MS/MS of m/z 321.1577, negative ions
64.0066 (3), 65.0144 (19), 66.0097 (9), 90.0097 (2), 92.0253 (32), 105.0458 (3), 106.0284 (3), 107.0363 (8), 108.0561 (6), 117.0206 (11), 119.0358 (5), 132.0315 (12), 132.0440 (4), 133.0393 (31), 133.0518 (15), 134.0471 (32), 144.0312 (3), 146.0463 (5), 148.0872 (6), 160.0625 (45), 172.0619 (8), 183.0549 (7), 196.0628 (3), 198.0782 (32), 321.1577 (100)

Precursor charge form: [M-H]-. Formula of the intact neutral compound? C16H18N8. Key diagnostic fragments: 134.0471 = deprotonated adenine. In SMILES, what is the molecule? Cc1cc(N2CC3CN(c4ncnc5nc[nH]c45)CC3C2)ncn1. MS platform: Orbitrap ID-X, MSn scans merged into one pseudo-MS2. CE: stepped or merged NCE 20/40/60/75.
